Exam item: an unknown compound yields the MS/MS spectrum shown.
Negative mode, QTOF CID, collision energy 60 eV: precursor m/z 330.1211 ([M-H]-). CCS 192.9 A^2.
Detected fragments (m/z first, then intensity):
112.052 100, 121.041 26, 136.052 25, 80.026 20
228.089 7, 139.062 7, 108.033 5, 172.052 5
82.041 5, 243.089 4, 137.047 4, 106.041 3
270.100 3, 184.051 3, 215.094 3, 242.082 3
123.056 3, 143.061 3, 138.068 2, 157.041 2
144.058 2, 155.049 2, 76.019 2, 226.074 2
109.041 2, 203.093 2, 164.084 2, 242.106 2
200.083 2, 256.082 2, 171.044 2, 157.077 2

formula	C15H17N5O4
smiles	C(OC)c1nc2n(n1)CCCC2NC(=O)c1ccc(C(=O)O)cn1
